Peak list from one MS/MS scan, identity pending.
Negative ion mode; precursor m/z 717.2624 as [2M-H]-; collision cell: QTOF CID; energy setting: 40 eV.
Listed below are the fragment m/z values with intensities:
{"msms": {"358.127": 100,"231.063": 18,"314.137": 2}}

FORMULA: C17H20F3NO4
SMILES: CC(Cc1cccc(C(F)(F)F)c1)C(=O)N1CCOC(CC(=O)O)C1
